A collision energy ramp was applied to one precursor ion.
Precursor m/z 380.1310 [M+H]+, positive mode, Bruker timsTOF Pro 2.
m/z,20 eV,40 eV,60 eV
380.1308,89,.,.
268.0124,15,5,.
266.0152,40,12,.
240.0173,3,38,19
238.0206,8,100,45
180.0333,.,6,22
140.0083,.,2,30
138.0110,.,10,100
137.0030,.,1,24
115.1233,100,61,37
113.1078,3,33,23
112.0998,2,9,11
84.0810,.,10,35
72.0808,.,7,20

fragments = 266.0152 C11H9ClN3OS+; 238.0206 C10H9ClN3S+; 115.1233 C6H15N2+; 113.1078 C6H13N2+; 112.0998 C6H12N2+; 84.0810 C5H10N+; 72.0808 C4H10N+
formula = C17H22ClN5OS
smiles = CCN1CCN(C(=O)C(C)Sc2nnc(-c3ccc(Cl)cc3)[nH]2)CC1
name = 2-{[5-(4-chlorophenyl)-4H-1,2,4-triazol-3-yl]sulfanyl}-1-(4-ethylpiperazin-1-yl)propan-1-one
